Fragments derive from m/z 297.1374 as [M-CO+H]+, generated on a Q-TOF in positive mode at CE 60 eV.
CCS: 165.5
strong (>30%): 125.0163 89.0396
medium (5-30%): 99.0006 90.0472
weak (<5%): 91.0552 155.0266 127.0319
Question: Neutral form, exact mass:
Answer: 324.1241
Question: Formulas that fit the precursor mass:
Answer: C8H19F3N4O6 (-1.9 ppm), C16H21ClN2O3 (+3.0 ppm), C11H19ClF2N6O (-8.2 ppm), C21H21ClO (-9.4 ppm); 49 CHNOPSFCl formulas within 10 ppm
Question: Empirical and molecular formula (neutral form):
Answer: C16H21ClN2O3
Question: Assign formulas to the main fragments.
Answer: 125.0163 C7H6Cl+; 91.0552 C7H7+; 90.0472 C7H6+; 89.0396 C7H5+
Question: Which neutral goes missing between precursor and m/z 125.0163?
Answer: C8H16N2O2
Question: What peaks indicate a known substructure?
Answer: 125.0163 = chlorobenzyl; 91.0552 = benzyl/tropylium
Question: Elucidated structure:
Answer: O=C(O)CNC(=O)CN1CCCCCC1c1ccc(Cl)cc1
